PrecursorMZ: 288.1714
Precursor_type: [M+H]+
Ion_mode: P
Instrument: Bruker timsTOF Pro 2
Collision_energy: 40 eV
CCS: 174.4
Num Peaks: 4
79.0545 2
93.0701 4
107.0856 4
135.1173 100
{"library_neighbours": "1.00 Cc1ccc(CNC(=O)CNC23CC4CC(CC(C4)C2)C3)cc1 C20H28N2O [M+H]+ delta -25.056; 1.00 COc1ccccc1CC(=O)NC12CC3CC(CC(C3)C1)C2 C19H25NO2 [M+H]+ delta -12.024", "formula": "C16H21N3O2", "fragments": "135.1173 C10H15+; 107.0856 C8H11+; 93.0701 C7H9+", "rdbe": "8", "smiles": "O=C(Nc1cc(C)[nH]c(=O)n1)C12CC3CC(CC(C3)C1)C2"}
